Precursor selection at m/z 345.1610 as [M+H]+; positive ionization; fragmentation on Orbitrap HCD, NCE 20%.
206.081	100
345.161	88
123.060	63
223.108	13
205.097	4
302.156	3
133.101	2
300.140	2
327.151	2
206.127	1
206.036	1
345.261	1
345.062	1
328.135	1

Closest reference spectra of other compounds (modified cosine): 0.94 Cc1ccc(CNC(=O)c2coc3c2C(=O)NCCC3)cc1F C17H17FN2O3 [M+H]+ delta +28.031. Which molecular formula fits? C19H21FN2O3. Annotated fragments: 223.108 C11H15N2O3+, 206.081 C11H12NO3+, 123.060 C8H8F+. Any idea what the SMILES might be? C(NC(=O)c1coc2c1C(=O)NCC(C)(C)C2)c1ccc(C)c(F)c1. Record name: N-[(3-fluoro-4-methylphenyl)methyl]-7,7-dimethyl-4-oxo-4H,5H,6H,7H,8H-furo[3,2-c]azepine-3-carboxamide.
